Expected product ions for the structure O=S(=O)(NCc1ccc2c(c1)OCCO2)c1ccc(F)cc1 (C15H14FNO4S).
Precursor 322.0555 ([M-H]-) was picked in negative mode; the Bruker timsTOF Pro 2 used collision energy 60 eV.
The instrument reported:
63.9624 / 78
95.0309 / 1000
111.0257 / 83
158.9923 / 259
Collision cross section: 173.9
